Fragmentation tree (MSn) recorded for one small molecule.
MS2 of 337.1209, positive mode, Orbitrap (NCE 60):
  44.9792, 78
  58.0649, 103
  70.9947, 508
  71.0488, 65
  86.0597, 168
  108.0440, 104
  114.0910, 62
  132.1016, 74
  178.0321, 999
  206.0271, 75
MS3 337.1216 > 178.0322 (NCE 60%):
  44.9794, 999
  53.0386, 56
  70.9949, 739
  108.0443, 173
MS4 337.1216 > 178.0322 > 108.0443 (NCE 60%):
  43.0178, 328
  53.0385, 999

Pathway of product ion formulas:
C16H21N2O4S+ -(C7H13NO3)-> C9H8NOS+ -(C3H2S)-> C6H6NO+
- Note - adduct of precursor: [M+H]+
- Deduce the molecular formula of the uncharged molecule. C16H20N2O4S
- Inferred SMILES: Cc1ccc(-c2nc(CC(=O)N3CCOCC3CCO)cs2)o1
